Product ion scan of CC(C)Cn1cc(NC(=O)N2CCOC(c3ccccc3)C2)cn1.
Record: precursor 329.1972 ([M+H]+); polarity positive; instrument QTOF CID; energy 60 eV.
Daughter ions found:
big peaks, 30-100%: [110.0358 [C4H4N3O+]]
mid-size peaks, 5-30%: [77.0397 [C6H5+], 82.0407 [C3H4N3+], 91.0549 [C7H7+], 103.0550 [C8H7+], 105.0705 [C8H9+], 118.0656 [C8H8N+], 119.0732 [C8H9N+], 120.0810 [C8H10N+], 128.0627 [C10H8+], 130.0660 [C9H8N+]]
small peaks, 0-5%: [79.0553 [C6H7+], 117.0583 [C8H7N+], 127.0549 [C10H7+], 129.0697 [C10H9+], 131.0734 [C9H9N+]]
CCS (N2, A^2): 190.8
